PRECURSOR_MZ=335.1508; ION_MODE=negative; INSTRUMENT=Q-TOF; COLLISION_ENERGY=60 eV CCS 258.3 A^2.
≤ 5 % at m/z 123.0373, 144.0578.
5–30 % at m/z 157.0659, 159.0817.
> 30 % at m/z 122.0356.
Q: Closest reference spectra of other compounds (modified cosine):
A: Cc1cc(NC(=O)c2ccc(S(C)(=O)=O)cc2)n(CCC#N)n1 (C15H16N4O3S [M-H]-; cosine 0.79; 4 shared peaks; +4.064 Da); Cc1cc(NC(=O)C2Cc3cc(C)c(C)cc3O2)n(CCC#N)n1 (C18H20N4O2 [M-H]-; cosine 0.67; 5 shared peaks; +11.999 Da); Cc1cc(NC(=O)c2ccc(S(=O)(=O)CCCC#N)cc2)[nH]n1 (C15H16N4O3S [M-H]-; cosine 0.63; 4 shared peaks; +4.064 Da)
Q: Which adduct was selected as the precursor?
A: [M-H]-
Q: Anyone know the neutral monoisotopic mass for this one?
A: 336.1586
Q: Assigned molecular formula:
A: C19H20N4O2
Q: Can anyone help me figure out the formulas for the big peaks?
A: 159.0817 C11H11O-, 157.0659 C11H9O-, 122.0356 C5H4N3O-
Q: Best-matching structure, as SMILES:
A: Cc1cc(NC(=O)c2oc3c(C)ccc(C)c3c2C)n(CCC#N)n1
Q: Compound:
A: N-[1-(2-cyanoethyl)-3-methyl-1H-pyrazol-5-yl]-3,4,7-trimethyl-1-benzofuran-2-carboxamide
